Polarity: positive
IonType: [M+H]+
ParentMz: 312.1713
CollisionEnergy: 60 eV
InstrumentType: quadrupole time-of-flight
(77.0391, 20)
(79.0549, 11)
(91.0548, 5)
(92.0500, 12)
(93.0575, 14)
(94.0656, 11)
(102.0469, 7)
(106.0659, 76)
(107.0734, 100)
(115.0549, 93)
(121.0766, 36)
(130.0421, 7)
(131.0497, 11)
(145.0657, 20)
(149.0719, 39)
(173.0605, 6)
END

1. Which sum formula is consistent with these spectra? C18H21N3O2
2. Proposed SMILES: COc1cccc2c1CCC2(N)C(=O)NCc1ccc(C)nc1
3. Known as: 1-amino-4-methoxy-N-[(6-methylpyridin-3-yl)methyl]-2,3-dihydro-1H-indene-1-carboxamide
